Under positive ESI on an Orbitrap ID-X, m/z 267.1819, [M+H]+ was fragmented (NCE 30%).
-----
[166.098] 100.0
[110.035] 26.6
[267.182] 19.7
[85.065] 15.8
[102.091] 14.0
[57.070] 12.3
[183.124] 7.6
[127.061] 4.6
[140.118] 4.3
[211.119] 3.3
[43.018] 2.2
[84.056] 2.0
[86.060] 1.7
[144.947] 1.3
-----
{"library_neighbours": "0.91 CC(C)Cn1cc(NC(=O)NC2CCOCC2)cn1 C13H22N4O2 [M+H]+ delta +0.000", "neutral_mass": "266.1743", "candidate_formulas": "C13H22N4O2 (+1.3 ppm), C8H23ClN8 (+4.5 ppm), C11H27N2O3P (-4.9 ppm); 4 CHNOPSFCl formulas within 5 ppm", "formula": "C13H22N4O2", "diagnostic_ions": "57.070 = butyl cation", "rdbe": "5", "smiles": "CC(C)Cn1cc(NC(=O)NC2(C)CCOC2)cn1"}
